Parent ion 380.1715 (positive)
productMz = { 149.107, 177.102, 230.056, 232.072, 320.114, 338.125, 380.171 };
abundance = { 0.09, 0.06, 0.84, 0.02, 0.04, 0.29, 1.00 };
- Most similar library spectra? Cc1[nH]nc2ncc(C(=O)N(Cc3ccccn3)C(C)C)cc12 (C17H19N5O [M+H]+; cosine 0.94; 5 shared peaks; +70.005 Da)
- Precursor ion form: [M+H]+
- what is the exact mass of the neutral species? 379.1644
- Provide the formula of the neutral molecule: C20H21N5O3
- Any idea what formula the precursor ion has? C20H22N5O3+
- Calculate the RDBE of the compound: 13
- Substructure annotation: amide, pyridine, pyrimidine
- SMILES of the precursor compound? CC(C)N(Cc1ccccn1)C(=O)c1cnc2c(c1)c(=O)[nH]c(=O)n2C1CC1
- MS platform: Orbitrap ID-X
- Which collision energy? NCE 20
